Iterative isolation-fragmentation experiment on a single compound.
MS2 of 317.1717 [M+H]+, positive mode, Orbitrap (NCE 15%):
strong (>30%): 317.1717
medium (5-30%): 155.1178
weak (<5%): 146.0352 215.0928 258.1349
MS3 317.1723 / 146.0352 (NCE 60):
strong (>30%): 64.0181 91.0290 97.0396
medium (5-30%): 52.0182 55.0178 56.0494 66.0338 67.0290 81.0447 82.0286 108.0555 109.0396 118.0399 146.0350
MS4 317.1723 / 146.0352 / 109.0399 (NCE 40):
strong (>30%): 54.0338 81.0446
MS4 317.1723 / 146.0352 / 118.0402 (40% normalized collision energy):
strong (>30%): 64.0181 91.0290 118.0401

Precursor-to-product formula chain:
C15H21N6O2+, minus C8H17N3O gives C7H4N3O+, minus CO gives C6H4N3+
formula	C15H20N6O2
smiles	CNC(=O)CN1CCC(NC(=O)c2cnn3cccnc23)CC1
